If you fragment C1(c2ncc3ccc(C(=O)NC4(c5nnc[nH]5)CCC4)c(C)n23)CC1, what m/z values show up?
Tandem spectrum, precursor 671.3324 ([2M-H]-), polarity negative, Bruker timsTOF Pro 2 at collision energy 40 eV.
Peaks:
Mass,norm. int.
120.055,0.06
163.061,0.04
171.092,0.02
307.132,0.12
335.162,1.00
